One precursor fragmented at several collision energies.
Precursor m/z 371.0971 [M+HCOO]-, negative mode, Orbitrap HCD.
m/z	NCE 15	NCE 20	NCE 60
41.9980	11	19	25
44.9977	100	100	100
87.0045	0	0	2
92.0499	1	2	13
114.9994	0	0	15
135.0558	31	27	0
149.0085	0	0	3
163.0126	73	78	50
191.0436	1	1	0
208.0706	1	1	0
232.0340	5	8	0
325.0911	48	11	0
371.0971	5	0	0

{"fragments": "325.0911 C14H12F3N4O2-, 163.0126 C5H2F3N2O-, 135.0558 C7H7N2O-, 92.0499 C6H6N-, 41.9980 CNO-", "formula": "C14H13F3N4O2", "smiles": "O=C(NCCn1nc(C(F)(F)F)ccc1=O)Nc1ccccc1"}
